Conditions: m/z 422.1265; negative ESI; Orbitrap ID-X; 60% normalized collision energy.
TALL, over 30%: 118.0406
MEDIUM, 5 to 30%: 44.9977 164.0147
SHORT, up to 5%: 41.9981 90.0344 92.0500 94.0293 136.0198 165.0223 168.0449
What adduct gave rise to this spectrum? [M+HCOO]-
Calculate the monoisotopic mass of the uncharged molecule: 377.1288
Which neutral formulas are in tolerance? C20H16FN5O2 (-1.3 ppm), C11H18F2N9O2P (-1.6 ppm), C15H24F5NS2 (+3.4 ppm), C19H23NO5S (-3.7 ppm), C11H24FN3O8S (+3.9 ppm); 51 CHNOPSFCl formulas within 5 ppm
Molecular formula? C20H16FN5O2
Label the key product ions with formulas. 118.0406 C6H4N3-
Elucidated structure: O=C(Cn1nnc2ccccc21)NCc1ccc(Oc2cccnc2)c(F)c1
